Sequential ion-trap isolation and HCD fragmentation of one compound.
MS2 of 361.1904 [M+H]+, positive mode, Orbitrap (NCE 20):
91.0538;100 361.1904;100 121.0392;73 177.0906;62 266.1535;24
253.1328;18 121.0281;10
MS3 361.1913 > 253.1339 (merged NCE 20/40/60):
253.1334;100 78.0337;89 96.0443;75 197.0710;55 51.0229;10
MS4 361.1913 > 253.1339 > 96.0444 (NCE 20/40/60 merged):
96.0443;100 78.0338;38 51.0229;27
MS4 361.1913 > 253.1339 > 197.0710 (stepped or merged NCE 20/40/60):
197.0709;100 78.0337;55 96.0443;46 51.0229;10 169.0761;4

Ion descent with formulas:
C23H25N2O2+ -(C7H8O)-> C16H17N2O+ -(C4H8)-> C12H9N2O+
{"formula": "C23H24N2O2", "smiles": "CC(C)COc1ccc(C(=O)N(Cc2ccccc2)c2ccccn2)cc1", "name": "N-benzyl-4-(2-methylpropoxy)-N-(pyridin-2-yl)benzamide"}
